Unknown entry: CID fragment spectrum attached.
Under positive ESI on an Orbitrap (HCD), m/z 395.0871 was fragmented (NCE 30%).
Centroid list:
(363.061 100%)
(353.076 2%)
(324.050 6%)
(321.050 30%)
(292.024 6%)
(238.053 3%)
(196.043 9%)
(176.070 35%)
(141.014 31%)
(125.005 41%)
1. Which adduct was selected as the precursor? [M+H]+
2. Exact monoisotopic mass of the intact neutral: 394.0799
3. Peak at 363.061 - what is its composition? C17H13F2N2O3S+
4. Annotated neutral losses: CH4O (methanol) to 363.061, C3H6O2 (C3H6O2 (methyl acetate or propionic acid)) to 321.050
5. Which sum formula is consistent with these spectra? C18H16F2N2O4S
6. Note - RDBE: 11
7. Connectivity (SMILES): COC(=O)c1c(NC(=O)c2c(F)cccc2F)sc2c1CCN(C(C)=O)C2
